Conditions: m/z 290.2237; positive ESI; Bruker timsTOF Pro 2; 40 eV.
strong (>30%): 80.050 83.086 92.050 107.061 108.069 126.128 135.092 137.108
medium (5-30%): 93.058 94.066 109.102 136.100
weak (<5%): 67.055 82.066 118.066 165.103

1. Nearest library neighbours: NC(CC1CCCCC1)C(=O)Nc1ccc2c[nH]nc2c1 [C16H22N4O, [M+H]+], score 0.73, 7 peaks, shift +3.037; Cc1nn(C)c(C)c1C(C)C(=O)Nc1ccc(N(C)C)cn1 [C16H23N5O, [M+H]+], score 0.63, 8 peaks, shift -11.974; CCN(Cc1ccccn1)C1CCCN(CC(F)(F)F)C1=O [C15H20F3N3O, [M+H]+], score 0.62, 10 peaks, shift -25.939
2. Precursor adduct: [M+H]+
3. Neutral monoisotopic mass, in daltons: 289.2154
4. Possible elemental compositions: C15H32NO2P (-2.2 ppm), C16H32ClNO (-2.8 ppm), C17H27N3O (+3.5 ppm), C10H24FN9 (+8.8 ppm); 6 CHNOPSFCl formulas within 10 ppm
5. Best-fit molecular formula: C17H27N3O
6. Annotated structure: CCN(Cc1ccncc1)C(=O)C(N)CC1CCCCC1
